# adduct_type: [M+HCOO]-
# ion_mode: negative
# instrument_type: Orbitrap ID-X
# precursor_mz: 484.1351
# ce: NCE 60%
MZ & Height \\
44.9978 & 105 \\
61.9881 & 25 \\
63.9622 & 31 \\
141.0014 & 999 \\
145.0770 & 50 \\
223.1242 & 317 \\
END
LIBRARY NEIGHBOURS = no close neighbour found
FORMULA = C23H22FN3O3S
PRECURSOR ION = C24H23FN3O5S-
SMILES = O=C(NCc1ccc(F)cc1)Nc1ccc2c(c1)N(S(=O)(=O)c1ccccc1)CCC2
